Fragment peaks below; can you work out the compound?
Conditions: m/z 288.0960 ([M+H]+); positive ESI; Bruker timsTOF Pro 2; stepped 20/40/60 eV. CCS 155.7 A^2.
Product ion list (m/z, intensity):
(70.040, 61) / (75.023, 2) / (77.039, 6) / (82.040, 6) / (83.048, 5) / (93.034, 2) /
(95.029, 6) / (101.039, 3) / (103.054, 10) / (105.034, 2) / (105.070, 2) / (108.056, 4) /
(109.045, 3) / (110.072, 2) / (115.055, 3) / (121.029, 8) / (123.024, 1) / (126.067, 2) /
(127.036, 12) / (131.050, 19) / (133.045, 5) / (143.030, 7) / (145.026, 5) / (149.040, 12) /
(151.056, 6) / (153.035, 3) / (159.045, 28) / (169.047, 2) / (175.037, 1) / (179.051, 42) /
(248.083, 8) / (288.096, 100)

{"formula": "C12H12F3N3O2", "groups": "alcohol; benzene ring; trifluoromethyl", "smiles": "OC(COc1ccccc1C(F)(F)F)Cn1cnnc1", "name": "1-(4H-1,2,4-triazol-4-yl)-3-[2-(trifluoromethyl)phenoxy]propan-2-ol"}
